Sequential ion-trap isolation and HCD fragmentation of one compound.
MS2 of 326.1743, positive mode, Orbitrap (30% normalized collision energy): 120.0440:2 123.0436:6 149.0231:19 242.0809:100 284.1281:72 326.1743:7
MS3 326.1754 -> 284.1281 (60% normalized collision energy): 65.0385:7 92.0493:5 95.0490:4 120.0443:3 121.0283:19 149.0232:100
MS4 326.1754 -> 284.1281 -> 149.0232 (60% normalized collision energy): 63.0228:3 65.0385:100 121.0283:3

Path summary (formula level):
C20H24NO3+ -(C3H6)-> C17H18NO3+ -(C9H13N)-> C8H5O3+
In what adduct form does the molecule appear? [M+H]+. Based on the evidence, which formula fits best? C20H23NO3. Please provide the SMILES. CC(C)c1cccc(C(C)C)c1NC(=O)c1ccc2c(c1)OCO2.
